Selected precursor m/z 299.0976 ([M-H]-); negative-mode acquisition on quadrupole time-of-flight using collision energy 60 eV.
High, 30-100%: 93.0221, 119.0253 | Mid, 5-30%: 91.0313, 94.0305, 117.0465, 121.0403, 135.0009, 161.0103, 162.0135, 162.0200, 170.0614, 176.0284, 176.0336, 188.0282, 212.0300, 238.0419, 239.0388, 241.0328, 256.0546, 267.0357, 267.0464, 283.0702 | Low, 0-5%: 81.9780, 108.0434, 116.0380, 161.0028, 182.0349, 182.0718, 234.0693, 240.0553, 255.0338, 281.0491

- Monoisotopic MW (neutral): 300.1045
- Best-matching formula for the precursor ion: C15H15N4OS-
- what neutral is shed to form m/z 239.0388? C3H8O
- What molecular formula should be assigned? C15H16N4OS
- Rings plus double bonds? 10
- Propose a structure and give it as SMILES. N(Cc1cncc(OC)c1)c1ncnc2sc(CC)cc12
